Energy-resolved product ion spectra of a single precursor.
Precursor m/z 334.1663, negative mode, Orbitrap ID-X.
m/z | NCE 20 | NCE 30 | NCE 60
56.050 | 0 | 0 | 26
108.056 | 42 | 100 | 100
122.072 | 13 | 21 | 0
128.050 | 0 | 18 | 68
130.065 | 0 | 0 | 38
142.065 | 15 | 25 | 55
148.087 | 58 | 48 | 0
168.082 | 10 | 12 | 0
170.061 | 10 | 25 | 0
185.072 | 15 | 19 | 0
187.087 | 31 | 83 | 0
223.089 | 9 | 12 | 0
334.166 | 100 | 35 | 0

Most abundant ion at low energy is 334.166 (C19H20N5O-); at high energy it is 108.056 (C5H6N3-).
{"adduct": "[M-H]-", "fragments": "187.087 C11H11N2O-; 185.072 C11H9N2O-; 170.061 C11H8NO-; 148.087 C8H10N3-; 142.065 C10H8N-; 130.065 C9H8N-; 128.050 C9H6N-; 122.072 C6H8N3-", "formula": "C19H21N5O", "smiles": "Cc1ccc(N2CC(N(C)C(=O)Cc3c[nH]c4ccccc34)C2)nn1"}
